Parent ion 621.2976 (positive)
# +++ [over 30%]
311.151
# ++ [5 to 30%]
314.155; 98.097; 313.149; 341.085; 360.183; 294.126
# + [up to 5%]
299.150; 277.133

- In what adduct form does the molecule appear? [2M+H]+
- MolecularFormula: C16H23ClN2O2
- Putative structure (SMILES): Cc1ccc(Cl)c(OC(C)C(=O)N2CCC(N)CC2C)c1
- MS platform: Bruker timsTOF Pro 2
- CE: stepped 20/40/60 eV
- Collision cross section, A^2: 238.9
